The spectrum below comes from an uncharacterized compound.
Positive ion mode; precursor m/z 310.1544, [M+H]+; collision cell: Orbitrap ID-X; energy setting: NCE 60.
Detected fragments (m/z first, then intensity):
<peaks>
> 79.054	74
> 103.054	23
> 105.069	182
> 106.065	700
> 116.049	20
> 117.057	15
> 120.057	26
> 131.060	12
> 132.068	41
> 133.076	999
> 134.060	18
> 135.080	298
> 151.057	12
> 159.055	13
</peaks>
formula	C18H19N3O2
smiles	COc1cccc(CCNC(=O)Nc2c[nH]c3ccccc23)c1
